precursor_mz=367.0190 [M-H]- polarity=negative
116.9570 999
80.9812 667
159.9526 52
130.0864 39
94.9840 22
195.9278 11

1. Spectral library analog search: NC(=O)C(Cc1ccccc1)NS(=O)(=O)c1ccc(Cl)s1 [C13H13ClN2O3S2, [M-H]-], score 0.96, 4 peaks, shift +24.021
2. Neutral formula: C12H17ClN2O5S2
3. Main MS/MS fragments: 159.9526 C4H2NO2S2-; 130.0864 C6H12NO2-; 116.9570 C4H2ClS-; 80.9812 C4HS-
4. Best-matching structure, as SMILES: CCCCC(NC(=O)CNS(=O)(=O)c1ccc(Cl)s1)C(=O)O
5. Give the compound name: (2S)-2-[2-(5-chlorothiophene-2-sulfonamido)acetamido]hexanoic acid
6. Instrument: Bruker timsTOF Pro 2
7. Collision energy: 60 eV
8. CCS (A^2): 179.4
